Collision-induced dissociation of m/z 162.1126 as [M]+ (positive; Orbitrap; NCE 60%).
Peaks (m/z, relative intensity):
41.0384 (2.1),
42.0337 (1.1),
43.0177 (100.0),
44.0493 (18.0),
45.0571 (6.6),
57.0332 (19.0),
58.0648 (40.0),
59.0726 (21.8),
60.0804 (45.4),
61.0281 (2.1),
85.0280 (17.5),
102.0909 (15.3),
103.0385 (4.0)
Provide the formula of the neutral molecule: C7H16NO3+. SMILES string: C[N+](C)(C)CC(O)CC(=O)O. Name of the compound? L-carnitine.
